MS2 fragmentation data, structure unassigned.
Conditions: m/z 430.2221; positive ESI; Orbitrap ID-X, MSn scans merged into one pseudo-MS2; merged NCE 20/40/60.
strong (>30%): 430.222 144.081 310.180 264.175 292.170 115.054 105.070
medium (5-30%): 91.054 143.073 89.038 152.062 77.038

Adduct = [M+H]+
Formula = C24H31NO6
Name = Guan-fu base A
Smiles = C=C1CC23CC4C5C6(C)CC(OC(C)=O)CC57C2C(O)C1C(OC(C)=O)C3(O)C7N4C6
